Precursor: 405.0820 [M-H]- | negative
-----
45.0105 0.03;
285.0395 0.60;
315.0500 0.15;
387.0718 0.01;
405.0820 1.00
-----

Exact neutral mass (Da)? 406.0900. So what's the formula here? C19H18O10. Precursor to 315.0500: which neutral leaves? C3H6O3. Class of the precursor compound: Organoheterocyclic compounds / Benzopyrans. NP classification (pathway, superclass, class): Shikimates and Phenylpropanoids > Xanthones > Plant xanthones. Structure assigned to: Neolancerin. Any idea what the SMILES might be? Oc1ccc2oc3cc(O)c(C4OC(CO)C(O)C(O)C4O)c(O)c3c(=O)c2c1. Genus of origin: Hypericum. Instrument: Orbitrap ID-X. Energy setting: NCE 20.
